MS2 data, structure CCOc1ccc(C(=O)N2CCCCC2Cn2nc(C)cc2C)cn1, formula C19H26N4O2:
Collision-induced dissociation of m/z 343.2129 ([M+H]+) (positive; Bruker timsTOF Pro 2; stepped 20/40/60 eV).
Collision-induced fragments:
>30%: 122.024, 219.114, 247.145
5-30%: 94.029, 98.097, 150.055, 343.214
<5%: 108.045
